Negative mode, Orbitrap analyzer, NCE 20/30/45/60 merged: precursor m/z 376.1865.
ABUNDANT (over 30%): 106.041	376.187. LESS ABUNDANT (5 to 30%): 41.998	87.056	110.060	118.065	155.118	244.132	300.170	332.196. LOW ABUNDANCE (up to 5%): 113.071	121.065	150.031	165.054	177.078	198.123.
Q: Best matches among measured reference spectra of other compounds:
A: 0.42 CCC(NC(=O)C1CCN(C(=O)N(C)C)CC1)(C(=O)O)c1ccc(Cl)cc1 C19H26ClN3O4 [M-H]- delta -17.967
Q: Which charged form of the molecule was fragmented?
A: [M-H]-
Q: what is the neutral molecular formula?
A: C19H27N3O5
Q: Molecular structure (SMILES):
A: COc1cc(C(=O)O)ccc1CCNC(=O)C1CCN(C(=O)N(C)C)CC1
